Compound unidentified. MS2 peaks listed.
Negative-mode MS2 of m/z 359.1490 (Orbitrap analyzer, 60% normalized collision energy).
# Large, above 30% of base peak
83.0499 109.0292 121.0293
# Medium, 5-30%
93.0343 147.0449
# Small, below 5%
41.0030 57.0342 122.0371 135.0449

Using [M-H]-, the arithmetic 359.1490 + 1.0073 gives 360.1563 Da for M.
Candidates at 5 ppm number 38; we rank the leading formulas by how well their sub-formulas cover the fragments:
C20H24O6 -2.8 ppm, 100%
C18H23F3O4 +4.0 ppm, 100%
C16H20N6O4 +4.6 ppm, 100%
Equal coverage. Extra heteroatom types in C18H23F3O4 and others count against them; C20H24O6 stands (-2.8 ppm, RDBE 9).
Main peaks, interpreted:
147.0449 C9H7O2-, loss of C11H16O4
121.0293 C7H5O2-, loss of C13H18O4
109.0292 C6H5O2-, loss of C14H18O4
93.0343 C6H5O-, loss of C14H18O5
83.0499 C5H7O-, loss of C15H16O5
Candidate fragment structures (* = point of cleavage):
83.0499 *CCC(=O)CC*
Which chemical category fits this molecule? Linear diarylheptanoids
What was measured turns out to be c1(O)ccc(CC(CCC(=O)CCc2ccc(O)c(O)c2)OC)cc1O, i.e. C20H24O6.
